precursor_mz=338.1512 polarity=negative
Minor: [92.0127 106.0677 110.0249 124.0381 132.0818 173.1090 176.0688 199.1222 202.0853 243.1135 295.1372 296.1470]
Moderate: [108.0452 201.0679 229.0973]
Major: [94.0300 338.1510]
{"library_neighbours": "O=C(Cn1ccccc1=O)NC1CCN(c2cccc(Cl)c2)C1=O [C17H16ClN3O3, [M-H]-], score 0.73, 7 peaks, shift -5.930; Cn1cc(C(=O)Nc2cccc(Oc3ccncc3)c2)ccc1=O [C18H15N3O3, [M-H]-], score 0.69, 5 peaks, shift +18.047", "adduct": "[M-H]-", "candidate_formulas": "C19H21N3O3 (+0.5 ppm), C12H18FN9O2 (+5.1 ppm), C9H19F6N7 (-6.3 ppm); 45 CHNOPSFCl formulas within 10 ppm", "formula": "C19H21N3O3", "rdbe": "11", "groups": "amide, lactam, benzene ring, pyridine", "smiles": "Cc1ccc(N2CCCC(NC(=O)Cn3ccccc3=O)C2=O)cc1", "instrument": "Bruker timsTOF Pro 2", "collision_energy": "20/40/60 eV combined", "ccs": "187.7"}
